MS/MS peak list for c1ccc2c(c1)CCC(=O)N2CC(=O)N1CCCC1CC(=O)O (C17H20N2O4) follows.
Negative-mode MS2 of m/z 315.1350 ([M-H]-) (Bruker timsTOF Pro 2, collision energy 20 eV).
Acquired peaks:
Ion m/z;abundance
128.072;8
160.077;17
186.057;5
271.145;100
315.135;31
